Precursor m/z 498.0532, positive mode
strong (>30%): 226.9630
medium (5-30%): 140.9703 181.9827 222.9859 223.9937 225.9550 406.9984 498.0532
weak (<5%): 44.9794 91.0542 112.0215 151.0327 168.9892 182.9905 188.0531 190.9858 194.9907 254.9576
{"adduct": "[M]+", "formula": "C24H21ClN3OS3+", "fragments": "406.9984 C17H14ClN3OS3+; 91.0542 C7H7+", "diagnostic_ions": "91.0542 = benzyl/tropylium", "smiles": "CCn1c(=Cc2scc[n+]2Cc2ccccc2)sc(=C2Sc3cc(Cl)ccc3N2C)c1=O", "instrument": "Orbitrap ID-X, MSn scans merged into one pseudo-MS2", "collision_energy": "stepped or merged NCE 20/30/40/60"}
